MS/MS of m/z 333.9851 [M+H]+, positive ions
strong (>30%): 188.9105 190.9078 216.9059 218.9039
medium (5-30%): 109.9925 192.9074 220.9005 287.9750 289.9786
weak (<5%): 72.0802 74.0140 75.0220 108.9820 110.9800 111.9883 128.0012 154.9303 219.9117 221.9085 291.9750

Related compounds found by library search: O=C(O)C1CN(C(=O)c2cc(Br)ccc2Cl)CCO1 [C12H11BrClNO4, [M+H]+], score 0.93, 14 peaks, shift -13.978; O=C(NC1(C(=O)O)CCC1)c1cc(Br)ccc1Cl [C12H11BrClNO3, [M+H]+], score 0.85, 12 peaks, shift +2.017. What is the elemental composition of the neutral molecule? C12H13BrClNO3. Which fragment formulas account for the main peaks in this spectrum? 216.9059 C7H3BrClO+, 188.9105 C6H3BrCl+, 109.9925 C6H3Cl+. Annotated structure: CCCC(NC(=O)c1cc(Cl)ccc1Br)C(=O)O. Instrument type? Bruker timsTOF Pro 2. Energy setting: 20/40/60 eV combined. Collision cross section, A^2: 162.4.
